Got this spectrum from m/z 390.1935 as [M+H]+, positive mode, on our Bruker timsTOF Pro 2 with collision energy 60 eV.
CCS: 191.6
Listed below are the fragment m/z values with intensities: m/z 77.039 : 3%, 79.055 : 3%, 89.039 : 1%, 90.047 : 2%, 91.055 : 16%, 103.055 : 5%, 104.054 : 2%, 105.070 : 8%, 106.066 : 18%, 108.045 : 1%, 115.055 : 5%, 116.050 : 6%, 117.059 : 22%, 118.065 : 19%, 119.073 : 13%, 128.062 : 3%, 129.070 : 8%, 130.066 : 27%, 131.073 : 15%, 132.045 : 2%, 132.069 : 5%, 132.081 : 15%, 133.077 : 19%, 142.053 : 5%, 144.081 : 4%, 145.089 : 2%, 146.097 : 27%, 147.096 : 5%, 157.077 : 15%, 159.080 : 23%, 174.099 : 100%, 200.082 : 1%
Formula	C22H23N5O2
Smiles	Cn1cc(-c2ccccc2)c(NC(=O)NCc2cccc(N3CCCC3=O)c2)n1
